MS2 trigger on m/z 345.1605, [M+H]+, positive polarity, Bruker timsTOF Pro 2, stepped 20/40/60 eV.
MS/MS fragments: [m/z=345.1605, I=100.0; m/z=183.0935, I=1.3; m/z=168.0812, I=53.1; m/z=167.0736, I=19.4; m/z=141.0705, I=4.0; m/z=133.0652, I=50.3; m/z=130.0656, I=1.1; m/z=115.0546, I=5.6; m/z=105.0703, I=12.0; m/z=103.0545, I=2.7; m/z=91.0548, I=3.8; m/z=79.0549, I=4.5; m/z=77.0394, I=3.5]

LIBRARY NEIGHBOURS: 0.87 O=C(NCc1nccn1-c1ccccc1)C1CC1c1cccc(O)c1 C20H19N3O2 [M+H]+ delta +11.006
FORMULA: C22H20N2O2
DIAGNOSTIC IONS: 91.0548 = benzyl/tropylium; 77.0394 = phenyl
RDBE: 14
SMILES: O=C(NC(c1ccccc1)c1cccnc1)C1OCCc2ccccc21
